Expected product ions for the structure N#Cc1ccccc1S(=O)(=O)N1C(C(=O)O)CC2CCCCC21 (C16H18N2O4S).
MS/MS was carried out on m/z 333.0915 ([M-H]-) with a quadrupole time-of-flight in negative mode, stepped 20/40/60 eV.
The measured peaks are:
MODERATE	333.092 [C16H17N2O4S-]
INTENSE	102.035 [C7H4N-] / 118.030 / 165.997 [C7H4NO2S-]
Ion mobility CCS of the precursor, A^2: 174.3
